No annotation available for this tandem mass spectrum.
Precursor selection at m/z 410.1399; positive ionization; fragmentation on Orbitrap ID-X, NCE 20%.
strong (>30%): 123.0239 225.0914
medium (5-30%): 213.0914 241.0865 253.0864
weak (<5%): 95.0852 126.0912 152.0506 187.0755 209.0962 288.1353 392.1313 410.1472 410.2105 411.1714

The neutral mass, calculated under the [M+H]+ assumption, is 410.1399 - 1.0073 = 409.1326 Da.
Formula: C23H20FNO5, +0.2 ppm, RDBE 14 (one of 80 candidates at 5 ppm).
The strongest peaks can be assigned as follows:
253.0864 C16H13O3+, loss of C7H8FNO2
225.0914 C15H13O2+, loss of C8H8FNO3
213.0914 C14H13O2+, loss of C9H8FNO3
123.0239 C7H4FO+, loss of C16H17NO4
So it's COc1ccc2cc(OCC3(C(=O)O)CN(C(=O)c4ccc(F)cc4)C3)ccc2c1, which fits C23H20FNO5.
